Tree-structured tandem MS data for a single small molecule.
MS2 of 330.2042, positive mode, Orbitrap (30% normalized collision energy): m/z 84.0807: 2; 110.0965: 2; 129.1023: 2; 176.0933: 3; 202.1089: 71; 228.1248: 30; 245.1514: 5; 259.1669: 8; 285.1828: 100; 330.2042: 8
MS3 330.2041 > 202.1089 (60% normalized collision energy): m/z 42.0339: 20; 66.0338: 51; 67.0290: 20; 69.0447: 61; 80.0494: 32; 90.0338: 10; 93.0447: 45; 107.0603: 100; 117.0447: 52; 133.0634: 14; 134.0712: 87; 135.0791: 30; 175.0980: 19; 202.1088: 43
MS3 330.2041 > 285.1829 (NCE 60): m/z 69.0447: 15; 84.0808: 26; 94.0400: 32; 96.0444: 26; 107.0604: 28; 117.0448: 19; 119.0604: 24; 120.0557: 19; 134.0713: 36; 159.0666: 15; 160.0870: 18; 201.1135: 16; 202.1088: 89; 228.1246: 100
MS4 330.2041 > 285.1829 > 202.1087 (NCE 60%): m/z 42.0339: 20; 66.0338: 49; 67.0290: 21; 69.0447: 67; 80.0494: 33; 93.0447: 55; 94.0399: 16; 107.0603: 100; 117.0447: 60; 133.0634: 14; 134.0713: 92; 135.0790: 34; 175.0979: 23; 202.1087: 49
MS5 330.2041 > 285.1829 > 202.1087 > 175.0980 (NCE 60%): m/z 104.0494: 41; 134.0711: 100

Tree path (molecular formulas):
C16H24N7O+ -(C6H12N2O)-> C10H12N5+
C16H24N7O+ -(CH3NO)-> C15H21N6+ -(C5H9N)-> C10H12N5+ -(CHN)-> C9H11N4+
{"adduct": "[M+H]+", "formula": "C16H23N7O", "smiles": "Cc1cc(-n2cccn2)nc(N2CCN(C(C)(C)C(N)=O)CC2)n1"}
